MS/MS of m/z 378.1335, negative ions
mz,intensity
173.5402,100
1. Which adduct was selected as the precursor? [M+Cl]-
2. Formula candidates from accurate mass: C17H21N5O3 (-1.0 ppm), C9H23ClFN9O2 (-1.8 ppm), C12H24F3N5OS (-3.7 ppm); 21 CHNOPSFCl formulas within 5 ppm
3. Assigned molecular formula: C17H21N5O3
4. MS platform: Orbitrap ID-X
5. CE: stepped or merged NCE 15/20/60
